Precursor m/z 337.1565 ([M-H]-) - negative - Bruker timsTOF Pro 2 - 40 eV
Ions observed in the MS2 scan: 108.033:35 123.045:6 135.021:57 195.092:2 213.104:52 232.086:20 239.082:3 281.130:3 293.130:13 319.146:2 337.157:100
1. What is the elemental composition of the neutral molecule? C20H22N2O3
2. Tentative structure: Cc1cccc(Oc2ccc(NC(=O)C3CC4CCC3O4)cn2)c1C
